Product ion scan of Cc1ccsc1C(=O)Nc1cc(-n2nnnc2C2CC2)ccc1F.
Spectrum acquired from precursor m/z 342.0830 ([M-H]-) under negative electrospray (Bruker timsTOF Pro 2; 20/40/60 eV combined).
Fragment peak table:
strong (>30%): 172.0646 294.0711 322.0765 [C16H12N5OS-] 342.0832 [C16H13FN5OS-]
medium (5-30%): 97.0117 [C5H5S-] 171.0568 197.0593 216.0575 253.0319 278.0447 279.0471 293.0626
Collision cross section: 178.3
